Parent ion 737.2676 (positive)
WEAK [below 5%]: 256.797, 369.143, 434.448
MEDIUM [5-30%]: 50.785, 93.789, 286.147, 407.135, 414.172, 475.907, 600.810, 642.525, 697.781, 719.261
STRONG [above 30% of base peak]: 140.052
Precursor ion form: [2M+H]+
Molecule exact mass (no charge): 368.1307
Determine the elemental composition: C19H20N4O2S
Assign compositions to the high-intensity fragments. 140.052 C7H10NS+
Deduced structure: COc1ccc(-c2nc(C#N)c(NCC(c3cccs3)N(C)C)o2)cc1
Instrument: Bruker timsTOF Pro 2
Collision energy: stepped 20/40/60 eV
CCS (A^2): 278.2
